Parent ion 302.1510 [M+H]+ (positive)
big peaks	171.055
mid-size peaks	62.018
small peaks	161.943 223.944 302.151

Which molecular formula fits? C16H19N3O3. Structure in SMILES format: CC1COC(CO)CN1C(=O)c1ccc(-c2cn[nH]c2)cc1. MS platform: Orbitrap ID-X. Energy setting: NCE 30%.
